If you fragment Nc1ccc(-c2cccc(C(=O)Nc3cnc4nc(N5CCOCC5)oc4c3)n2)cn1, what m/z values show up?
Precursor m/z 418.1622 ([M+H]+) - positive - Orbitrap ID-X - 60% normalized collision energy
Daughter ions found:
[
moz = 247.0830 int = 100 label = C11H11N4O3+,
moz = 172.0871 int = 97 label = C10H10N3+,
moz = 145.0761 int = 12,
moz = 155.0605 int = 11 label = C10H7N2+,
moz = 203.0567 int = 9 label = C9H7N4O2+,
moz = 170.0715 int = 8 label = C10H8N3+,
moz = 176.0457 int = 5 label = C8H6N3O2+,
moz = 132.0683 int = 5,
moz = 130.0653 int = 2
]
